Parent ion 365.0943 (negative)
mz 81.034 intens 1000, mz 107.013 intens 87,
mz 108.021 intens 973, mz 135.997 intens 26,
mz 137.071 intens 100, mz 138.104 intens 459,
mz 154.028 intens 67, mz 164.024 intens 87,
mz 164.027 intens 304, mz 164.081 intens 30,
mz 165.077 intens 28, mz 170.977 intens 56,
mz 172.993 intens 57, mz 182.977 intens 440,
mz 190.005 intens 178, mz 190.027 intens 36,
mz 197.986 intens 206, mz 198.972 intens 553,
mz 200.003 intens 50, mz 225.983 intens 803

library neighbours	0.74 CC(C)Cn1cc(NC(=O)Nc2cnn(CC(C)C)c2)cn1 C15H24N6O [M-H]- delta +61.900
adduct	[M-H]-
neutral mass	366.1014
candidate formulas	C17H20Cl2N4O (+0.4 ppm), C11H21ClF2N2O7 (+2.8 ppm), C15H24ClO6P (+4.6 ppm); 132 CHNOPSFCl formulas within 10 ppm
formula	C17H20Cl2N4O
fragments	225.983 C10H6Cl2NO-, 198.972 C9H5Cl2O-, 108.021 C4H2N3O-
groups	urea; benzene ring; pyrazole; aryl chloride
smiles	CC(C)(C)n1cc(NC(=O)N2CCc3c(Cl)cc(Cl)cc3C2)cn1
name	N-(1-tert-butyl-1H-pyrazol-4-yl)-5,7-dichloro-1,2,3,4-tetrahydroisoquinoline-2-carboxamide
instrument	Bruker timsTOF Pro 2
collision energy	40 eV
ccs	196.4
